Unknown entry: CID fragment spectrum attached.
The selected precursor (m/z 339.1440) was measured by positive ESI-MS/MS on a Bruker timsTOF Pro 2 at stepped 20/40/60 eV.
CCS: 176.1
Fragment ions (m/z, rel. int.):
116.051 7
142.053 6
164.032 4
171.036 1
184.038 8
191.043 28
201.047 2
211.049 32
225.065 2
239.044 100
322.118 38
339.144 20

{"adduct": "[M+H]+", "fragments": "322.118 C16H15F3N3O+; 239.044 C11H6F3N2O+; 211.049 C10H6F3N2+", "formula": "C16H17F3N4O", "rdbe": "9", "smiles": "NC1CCN(C(=O)c2cccc(-n3nccc3C(F)(F)F)c2)CC1"}
